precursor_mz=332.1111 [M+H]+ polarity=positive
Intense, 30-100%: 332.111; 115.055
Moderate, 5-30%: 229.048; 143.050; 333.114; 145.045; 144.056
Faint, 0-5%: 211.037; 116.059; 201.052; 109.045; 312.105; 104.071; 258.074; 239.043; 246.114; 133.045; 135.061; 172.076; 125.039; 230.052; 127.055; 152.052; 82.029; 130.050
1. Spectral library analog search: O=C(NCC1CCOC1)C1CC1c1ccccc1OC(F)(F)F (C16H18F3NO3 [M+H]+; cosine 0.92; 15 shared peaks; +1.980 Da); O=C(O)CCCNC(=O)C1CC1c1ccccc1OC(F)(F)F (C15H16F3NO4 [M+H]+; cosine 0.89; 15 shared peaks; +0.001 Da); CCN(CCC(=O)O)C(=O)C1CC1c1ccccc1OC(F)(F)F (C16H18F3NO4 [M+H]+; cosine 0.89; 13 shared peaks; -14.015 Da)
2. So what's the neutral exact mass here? 331.1031
3. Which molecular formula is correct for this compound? C15H16F3NO4
4. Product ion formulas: 312.105 C15H16F2NO4+, 229.048 C11H8F3O2+, 211.037 C11H6F3O+, 201.052 C10H8F3O+, 115.055 C9H7+
5. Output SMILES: O=C(C1CC1c1ccccc1OC(F)(F)F)N1CC(O)(CO)C1
6. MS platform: Bruker timsTOF Pro 2
7. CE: 20/40/60 eV combined
8. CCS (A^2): 169.5
